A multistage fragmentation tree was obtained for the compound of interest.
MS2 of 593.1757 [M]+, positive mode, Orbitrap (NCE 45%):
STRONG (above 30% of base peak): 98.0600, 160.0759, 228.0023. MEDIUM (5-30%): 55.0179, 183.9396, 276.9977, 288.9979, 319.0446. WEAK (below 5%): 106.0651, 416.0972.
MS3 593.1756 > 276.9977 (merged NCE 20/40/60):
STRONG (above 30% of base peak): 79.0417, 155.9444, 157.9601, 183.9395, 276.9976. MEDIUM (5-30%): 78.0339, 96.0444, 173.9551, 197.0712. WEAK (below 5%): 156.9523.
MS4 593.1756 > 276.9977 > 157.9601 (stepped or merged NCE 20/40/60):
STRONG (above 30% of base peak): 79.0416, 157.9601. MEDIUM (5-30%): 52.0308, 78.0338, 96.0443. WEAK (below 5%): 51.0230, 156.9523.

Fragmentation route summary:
C30H34BrN4O4+ -(C18H24N2O3)-> C12H10BrN2O+ -(C7H5NO)-> C5H5BrN+
Q: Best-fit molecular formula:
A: C30H34BrN4O4+
Q: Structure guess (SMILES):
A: CCC[n+]1cc(Br)cc(C(=O)N(CCC(=O)NCCOC(=O)N2CCc3ccccc3C2)c2ccccc2)c1
